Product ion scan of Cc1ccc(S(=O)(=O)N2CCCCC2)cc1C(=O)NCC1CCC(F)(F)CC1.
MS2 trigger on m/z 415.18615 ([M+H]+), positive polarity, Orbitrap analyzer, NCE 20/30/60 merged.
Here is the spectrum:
peak_mz = 266.08457; rel = 100
peak_mz = 84.08042; rel = 58
peak_mz = 119.04889; rel = 23
peak_mz = 415.18573; rel = 13
peak_mz = 135.04384; rel = 9
peak_mz = 183.01101; rel = 8
peak_mz = 395.18001; rel = 8
peak_mz = 201.00156; rel = 6
peak_mz = 91.05390; rel = 5
peak_mz = 85.08820; rel = 5
peak_mz = 56.04921; rel = 5
peak_mz = 134.03607; rel = 3
